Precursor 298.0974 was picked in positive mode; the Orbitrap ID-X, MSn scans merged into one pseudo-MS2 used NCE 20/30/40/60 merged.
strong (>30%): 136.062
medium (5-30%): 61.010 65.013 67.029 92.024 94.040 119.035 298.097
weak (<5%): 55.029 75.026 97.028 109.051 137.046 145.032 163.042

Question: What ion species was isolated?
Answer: [M+H]+
Question: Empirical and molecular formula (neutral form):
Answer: C11H15N5O3S
Question: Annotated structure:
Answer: CSCC1OC(n2cnc3c(N)ncnc32)C(O)C1O
Question: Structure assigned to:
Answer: 2-(6-aminopurin-9-yl)-5-(methylsulfanylmethyl)oxolane-3,4-diol
Question: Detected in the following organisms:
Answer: Homo sapiens, Ephedra distachya, Arabidopsis thaliana
